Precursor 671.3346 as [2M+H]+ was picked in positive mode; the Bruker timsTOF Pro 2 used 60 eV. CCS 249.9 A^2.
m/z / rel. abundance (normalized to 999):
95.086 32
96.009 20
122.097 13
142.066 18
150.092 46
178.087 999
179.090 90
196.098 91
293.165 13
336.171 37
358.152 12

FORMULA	C20H21N3O2
RDBE	12
SMILES	c1c(C#N)cccc1C1(NC(=O)c2coc(C3CCCCC3)n2)CC1
NAME	N-[1-(3-cyanophenyl)cyclopropyl]-2-cyclohexyl-1,3-oxazole-4-carboxamide
